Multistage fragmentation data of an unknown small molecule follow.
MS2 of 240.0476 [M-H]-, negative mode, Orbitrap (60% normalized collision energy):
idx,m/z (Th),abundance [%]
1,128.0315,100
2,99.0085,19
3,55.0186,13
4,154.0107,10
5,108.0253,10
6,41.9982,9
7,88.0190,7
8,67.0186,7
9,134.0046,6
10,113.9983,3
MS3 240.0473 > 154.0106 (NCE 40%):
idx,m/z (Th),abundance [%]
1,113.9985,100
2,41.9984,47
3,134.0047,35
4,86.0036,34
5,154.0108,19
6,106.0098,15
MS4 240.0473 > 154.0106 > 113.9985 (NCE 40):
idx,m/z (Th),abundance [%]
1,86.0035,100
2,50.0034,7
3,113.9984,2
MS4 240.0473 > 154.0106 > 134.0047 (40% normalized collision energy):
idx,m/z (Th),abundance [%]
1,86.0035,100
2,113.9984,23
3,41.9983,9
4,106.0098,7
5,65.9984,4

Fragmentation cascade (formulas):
C11H8F2NO3- -(C4H6O2)-> C7H2F2NO- -(FH)-> C7HFNO-
FORMULA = C11H9F2NO3
SMILES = OC(=O)C1CC(=O)N(c2cc(F)cc(F)c2)C1
